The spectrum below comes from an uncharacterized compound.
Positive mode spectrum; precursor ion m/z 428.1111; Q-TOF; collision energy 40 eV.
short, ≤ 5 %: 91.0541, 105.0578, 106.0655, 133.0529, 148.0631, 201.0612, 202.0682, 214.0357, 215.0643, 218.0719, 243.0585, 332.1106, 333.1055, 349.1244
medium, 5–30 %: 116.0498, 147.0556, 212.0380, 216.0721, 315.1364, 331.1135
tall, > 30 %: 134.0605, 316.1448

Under [M+H]+, neutral M equals 428.1111 - 1.0073 = 427.1038 Da.
Accurate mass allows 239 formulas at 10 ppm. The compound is C21H21N3O3S2 (+3.3 ppm, 13 rings plus double bonds).
Annotated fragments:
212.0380 C9H10NO3S+, loss of C12H12N2S
147.0556 C8H7N2O+, loss of C13H15NO2S2
134.0605 C8H8NO+, loss of C13H14N2O2S2
133.0529 C8H7NO+, loss of C13H15N2O2S2
116.0498 C8H6N+, loss of C13H16N2O3S2
Substructure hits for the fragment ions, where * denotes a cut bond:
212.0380 *C(=O)c1ccccc1N(C)S(C)(=O)=O
147.0556 *NC(=O)c1ccccc1N(*)C
134.0605 *C(=O)c1ccccc1N(*)C
133.0529 *C(=O)c1ccccc1N(*)C
Everything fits C(=O)(Nc1nc(-c2ccc3c(c2)CCC3)cs1)c1ccccc1N(C)S(C)(=O)=O, a C21H21N3O3S2 molecule.
Positional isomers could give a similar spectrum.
